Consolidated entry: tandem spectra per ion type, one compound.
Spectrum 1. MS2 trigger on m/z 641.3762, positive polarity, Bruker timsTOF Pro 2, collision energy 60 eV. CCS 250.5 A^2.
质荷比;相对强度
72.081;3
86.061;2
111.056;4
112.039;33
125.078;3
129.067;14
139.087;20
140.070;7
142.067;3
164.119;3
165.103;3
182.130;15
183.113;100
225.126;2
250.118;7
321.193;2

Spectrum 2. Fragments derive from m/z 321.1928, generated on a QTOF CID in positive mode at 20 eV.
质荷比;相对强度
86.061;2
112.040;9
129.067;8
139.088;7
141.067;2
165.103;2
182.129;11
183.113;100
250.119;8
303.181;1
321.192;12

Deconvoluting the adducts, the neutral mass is 320.1845 from 641.3762 as [2M+H]+; 320.1855 from 321.1928 as [M+H]+.
formula	C16H24N4O3
fragments	from the [M+H]+ precursor, 250.119 C12H16N3O3+, 183.113 C9H15N2O2+, 182.129 C9H16N3O+, 129.067 C5H9N2O2+, 112.040 C5H6NO2+
smiles	Cc1n[nH]c(C)c1C1COCCN1C(=O)CC(=O)NCC1CC1
